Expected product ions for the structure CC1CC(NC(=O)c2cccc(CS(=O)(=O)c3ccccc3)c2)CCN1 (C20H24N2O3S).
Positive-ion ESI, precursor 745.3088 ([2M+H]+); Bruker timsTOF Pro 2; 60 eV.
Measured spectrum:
98.0972, 0.489 (C6H12N+); 259.0424, 0.348 (C14H11O3S+)
276.0696, 0.245 (C14H14NO3S+); 356.1332, 0.048 (C20H22NO3S+)
373.1582, 1.000 (C20H25N2O3S+)
CCS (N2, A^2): 275.2
